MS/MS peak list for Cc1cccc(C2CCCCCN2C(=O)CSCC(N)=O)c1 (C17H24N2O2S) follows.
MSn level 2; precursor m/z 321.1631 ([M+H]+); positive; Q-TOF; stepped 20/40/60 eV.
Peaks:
304.137; 100 (C17H22NO2S+)
276.142; 83 (C16H22NOS+)
105.070; 81 (C8H9+)
321.163; 77 (C17H25N2O2S+)
185.133; 71
143.086; 64 (C11H11+)
131.086; 45 (C10H11+)
202.160; 26 (C14H20N+)
190.160; 24 (C13H20N+)
129.071; 22 (C10H9+)
128.063; 20 (C10H8+)
171.118; 16 (C13H15+)
157.102; 16 (C12H13+)
91.055; 11 (C7H7+)
142.078; 9 (C11H10+)
104.017; 9 (C3H6NOS+)
119.086; 8 (C9H11+)
159.118; 8 (C12H15+)
173.133; 8 (C13H17+)
116.062; 7 (C9H8+)
